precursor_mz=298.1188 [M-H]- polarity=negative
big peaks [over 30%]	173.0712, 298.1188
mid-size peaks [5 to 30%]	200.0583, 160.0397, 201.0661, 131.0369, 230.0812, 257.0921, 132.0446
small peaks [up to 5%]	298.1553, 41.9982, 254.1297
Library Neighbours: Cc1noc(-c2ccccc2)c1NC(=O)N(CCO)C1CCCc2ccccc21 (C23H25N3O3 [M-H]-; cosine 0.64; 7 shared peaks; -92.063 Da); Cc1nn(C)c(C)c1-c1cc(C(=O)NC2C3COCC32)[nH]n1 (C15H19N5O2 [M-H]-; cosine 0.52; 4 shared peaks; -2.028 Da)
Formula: C16H17N3O3
Fragments: 257.0921 C14H13N2O3-, 254.1297 C15H16N3O-, 201.0661 C11H9N2O2-, 200.0583 C11H8N2O2-, 173.0712 C10H9N2O-, 160.0397 C9H6NO2-, 41.9982 CNO-
Neutral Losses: C2H3N (acetonitrile) to 257.0921
Smiles: Cc1noc(-c2ccccc2)c1NC(=O)C1CCNC(=O)C1
Instrument: Orbitrap ID-X
Collision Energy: NCE 20
